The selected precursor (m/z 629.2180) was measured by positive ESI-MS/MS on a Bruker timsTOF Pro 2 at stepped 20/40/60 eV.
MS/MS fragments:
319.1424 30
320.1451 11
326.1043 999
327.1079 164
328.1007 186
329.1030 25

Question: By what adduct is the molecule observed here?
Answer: [2M+Na]+
Question: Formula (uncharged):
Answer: C16H18ClN3O
Question: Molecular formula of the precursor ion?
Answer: C32H36Cl2N6NaO2+
